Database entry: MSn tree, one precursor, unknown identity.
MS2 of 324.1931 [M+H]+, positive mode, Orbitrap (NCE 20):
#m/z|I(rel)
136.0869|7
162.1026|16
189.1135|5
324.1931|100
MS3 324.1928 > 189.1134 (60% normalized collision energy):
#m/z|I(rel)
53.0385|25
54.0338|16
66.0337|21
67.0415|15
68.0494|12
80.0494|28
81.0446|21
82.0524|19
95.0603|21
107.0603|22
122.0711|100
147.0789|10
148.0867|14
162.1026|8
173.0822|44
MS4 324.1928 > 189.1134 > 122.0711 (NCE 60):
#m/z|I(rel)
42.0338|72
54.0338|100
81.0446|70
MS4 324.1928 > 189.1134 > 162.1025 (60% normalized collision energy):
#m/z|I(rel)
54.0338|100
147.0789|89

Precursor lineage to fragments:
C17H22N7+ -(C7H9N3)-> C10H13N4+ -(C4H5N)-> C6H8N3+
C17H22N7+ -(C7H9N3)-> C10H13N4+ -(CHN)-> C9H12N3+
Question: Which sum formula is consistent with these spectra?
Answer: C17H21N7
Question: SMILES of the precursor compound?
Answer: Cc1cc(N2CCN(c3ncncc3C)CC2)n2nc(C)cc2n1
